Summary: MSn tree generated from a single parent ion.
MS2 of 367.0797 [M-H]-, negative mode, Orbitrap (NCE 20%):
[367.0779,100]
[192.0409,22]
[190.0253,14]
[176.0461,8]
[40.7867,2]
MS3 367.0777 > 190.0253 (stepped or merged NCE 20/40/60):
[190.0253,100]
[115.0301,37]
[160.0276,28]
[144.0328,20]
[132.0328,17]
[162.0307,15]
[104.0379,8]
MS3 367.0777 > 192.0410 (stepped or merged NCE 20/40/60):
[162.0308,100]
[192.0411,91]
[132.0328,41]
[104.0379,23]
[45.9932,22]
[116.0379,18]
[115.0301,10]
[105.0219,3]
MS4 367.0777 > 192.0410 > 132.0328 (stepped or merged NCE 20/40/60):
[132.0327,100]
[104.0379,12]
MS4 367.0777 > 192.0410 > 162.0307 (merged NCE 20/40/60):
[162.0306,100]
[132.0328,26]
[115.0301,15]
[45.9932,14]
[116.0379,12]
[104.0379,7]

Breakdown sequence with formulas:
C16H11N6O5- -(C8H7N3O2)-> C8H4N3O3-
C16H11N6O5- -(C8H5N3O2)-> C8H6N3O3- -(CH2NO2)-> C7H4N2O-
C16H11N6O5- -(C8H5N3O2)-> C8H6N3O3- -(CH2O)-> C7H4N3O2-
Neutral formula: C16H12N6O5. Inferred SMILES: O=[N+]([O-])c1ccc2nc(COCc3nc4ccc([N+](=O)[O-])cc4[nH]3)[nH]c2c1.
